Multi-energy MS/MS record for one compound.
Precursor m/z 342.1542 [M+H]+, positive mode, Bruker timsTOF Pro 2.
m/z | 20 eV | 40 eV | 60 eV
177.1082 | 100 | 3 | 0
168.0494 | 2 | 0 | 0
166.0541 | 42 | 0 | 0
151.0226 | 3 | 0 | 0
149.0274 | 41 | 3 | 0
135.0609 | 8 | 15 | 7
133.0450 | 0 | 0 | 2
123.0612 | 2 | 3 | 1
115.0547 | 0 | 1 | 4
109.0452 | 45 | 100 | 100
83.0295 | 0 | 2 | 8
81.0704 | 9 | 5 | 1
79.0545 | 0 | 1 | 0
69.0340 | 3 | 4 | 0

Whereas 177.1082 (C12H14F+) is the most intense fragment under gentle conditions, 109.0452 (C7H6F+) prevails under harsh ones.
formula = C17H24FNO3S
name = N-[cyclopentyl(2-fluorophenyl)methyl]-3-methanesulfonyl-2-methylpropanamide
smiles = CC(CS(C)(=O)=O)C(=O)NC(c1ccccc1F)C1CCCC1
